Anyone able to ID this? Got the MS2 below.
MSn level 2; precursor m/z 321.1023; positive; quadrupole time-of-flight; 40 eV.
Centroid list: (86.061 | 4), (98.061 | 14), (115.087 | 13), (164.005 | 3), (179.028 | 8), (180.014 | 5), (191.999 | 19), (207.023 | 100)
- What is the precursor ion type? [M+H]+
- Molecular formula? C14H16N4O3S
- Structure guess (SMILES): COc1ccc2nc(NC(=O)N3CCC(C(N)=O)C3)sc2c1
